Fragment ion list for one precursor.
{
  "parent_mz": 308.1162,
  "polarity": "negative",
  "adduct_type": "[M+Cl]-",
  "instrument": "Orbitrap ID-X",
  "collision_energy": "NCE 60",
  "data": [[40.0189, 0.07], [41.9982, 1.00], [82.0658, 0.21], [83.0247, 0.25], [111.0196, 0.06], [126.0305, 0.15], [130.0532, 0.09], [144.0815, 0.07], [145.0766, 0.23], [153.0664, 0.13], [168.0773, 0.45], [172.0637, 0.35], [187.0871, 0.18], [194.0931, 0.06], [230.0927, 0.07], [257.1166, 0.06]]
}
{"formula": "C15H19N3O2", "smiles": "CC(Nc1cc(=O)n(C(C)C)c(=O)[nH]1)c1ccccc1", "name": "Mavacamten"}
